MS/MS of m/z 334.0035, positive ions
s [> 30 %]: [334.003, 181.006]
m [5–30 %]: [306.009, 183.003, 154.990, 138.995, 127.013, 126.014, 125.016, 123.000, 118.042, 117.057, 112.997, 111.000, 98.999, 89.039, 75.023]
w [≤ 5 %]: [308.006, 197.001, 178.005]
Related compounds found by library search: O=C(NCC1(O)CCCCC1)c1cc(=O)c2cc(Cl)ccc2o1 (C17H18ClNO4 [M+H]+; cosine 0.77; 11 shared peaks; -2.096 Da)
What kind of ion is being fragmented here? [M+H]+
Composition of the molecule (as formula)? C16H9Cl2NO3
Do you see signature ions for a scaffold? 125.016 = chlorobenzyl
Assigned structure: O=C(Nc1ccccc1Cl)c1cc(=O)c2cc(Cl)ccc2o1
Instrument: Bruker timsTOF Pro 2
Which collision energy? 20/40/60 eV combined
CCS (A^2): 173.5
